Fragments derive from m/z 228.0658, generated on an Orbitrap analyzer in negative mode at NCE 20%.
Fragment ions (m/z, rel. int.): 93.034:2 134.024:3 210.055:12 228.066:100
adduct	[M-H]-
neutral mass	229.0739
neutral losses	H2O (water) to 210.055
formula	C13H11NO3
groups	amide, phenol, benzene ring
name	osalmid
smiles	O=C(Nc1ccc(O)cc1)c1ccccc1O
